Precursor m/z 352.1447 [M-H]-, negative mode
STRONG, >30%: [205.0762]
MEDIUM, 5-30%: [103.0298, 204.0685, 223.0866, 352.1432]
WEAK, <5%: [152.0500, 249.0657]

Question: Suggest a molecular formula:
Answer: C23H19N3O
Question: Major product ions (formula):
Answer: 205.0762 C14H9N2-; 204.0685 C14H8N2-
Question: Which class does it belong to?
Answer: Quinolines and derivatives / Quinoline carboxamides
Question: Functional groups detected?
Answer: amide, benzene ring, pyridine
Question: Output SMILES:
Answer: O=C(NCCc1ccccc1)c1cc(-c2cccnc2)nc2ccccc12
Question: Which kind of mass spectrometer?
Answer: Orbitrap ID-X, MSn scans merged into one pseudo-MS2
Question: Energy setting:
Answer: merged NCE 20/30/40/60
